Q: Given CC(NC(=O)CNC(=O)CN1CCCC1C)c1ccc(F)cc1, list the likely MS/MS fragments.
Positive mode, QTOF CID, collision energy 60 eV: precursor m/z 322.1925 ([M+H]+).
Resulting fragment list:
Ion m/z,Relative,Ion
69.070,171,C5H9+
70.065,32,C4H8N+
77.039,147,C6H5+
98.097,1000,C6H12N+
103.055,375,C8H7+
123.061,162,C8H8F+
Ion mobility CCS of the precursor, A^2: 180.5
